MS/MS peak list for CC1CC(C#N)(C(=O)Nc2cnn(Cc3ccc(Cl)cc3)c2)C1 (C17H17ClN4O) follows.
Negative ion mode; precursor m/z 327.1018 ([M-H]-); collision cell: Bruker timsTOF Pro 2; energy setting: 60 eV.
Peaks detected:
BIG PEAKS [30-100%]: [108.021, 107.013]
MID-SIZE PEAKS [5-30%]: [94.067, 150.011]
Ion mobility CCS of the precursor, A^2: 188.6
